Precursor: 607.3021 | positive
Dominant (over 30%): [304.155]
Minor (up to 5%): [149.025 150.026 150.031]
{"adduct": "[2M+H]+", "formula": "C17H21NO4", "smiles": "C1(C2CCN(C(=O)c3ccc(C(=O)O)cc3)C2)CCOCC1", "instrument": "Bruker timsTOF Pro 2", "collision_energy": "40 eV", "ccs": "254.6"}
